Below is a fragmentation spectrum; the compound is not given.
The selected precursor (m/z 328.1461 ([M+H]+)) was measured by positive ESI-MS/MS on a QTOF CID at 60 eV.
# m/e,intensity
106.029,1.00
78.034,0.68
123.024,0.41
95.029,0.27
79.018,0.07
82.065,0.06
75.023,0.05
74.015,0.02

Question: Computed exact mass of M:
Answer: 327.1383
Question: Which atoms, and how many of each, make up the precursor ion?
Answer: C18H19FN3O2+
Question: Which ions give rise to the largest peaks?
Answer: 123.024 C7H4FO+, 106.029 C6H4NO+, 78.034 C5H4N+
Question: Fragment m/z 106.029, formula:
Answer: C6H4NO+
Question: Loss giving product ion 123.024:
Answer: C11H15N3O
Question: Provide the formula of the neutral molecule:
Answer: C18H18FN3O2
Question: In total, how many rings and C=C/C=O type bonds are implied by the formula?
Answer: 11
Question: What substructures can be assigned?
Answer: amide; tertiary amine; nitrile; benzene ring; piperidine; furan; aryl fluoride
Question: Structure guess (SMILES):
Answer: N#Cc1ccc(CN2CCC(NC(=O)c3ccccc3F)CC2)o1
